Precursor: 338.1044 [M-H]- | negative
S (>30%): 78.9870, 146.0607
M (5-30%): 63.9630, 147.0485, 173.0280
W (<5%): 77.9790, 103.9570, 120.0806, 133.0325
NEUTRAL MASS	339.1140
CANDIDATE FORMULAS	C14H20F3NO3S (+0.2 ppm), C13H19F2NO7 (-3.8 ppm), C13H18N5O4P (+6.0 ppm), C16H21NO5S (-7.0 ppm), C10H16F3N7OS (+8.1 ppm); 66 CHNOPSFCl formulas within 10 ppm
FORMULA	C16H21NO5S
PRECURSOR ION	C16H20NO5S-
FRAGMENTS	147.0485 C6H11O2S-, 146.0607 C9H8NO-, 78.9870 CH3O2S-
SMILES	CC(C(=O)O)c1cccc(NC(=O)CS(=O)(=O)C2CCCC2)c1
INSTRUMENT	Bruker timsTOF Pro 2
COLLISION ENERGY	40 eV
CCS	182.2
